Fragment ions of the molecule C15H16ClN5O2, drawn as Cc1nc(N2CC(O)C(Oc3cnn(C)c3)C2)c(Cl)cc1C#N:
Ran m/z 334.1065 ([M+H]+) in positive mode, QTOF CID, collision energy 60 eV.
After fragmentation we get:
strong (>30%): 156.0667 180.0330 [C8H7ClN3+] 123.9955 [C6H3ClN+] 151.0064 [C7H4ClN2+] 155.0611 192.0332 [C9H7ClN3+] 218.0487 [C11H9ClN3+] 183.0796 167.0486 191.0344 182.0718 [C11H8N3+]
CCS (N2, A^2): 181.8
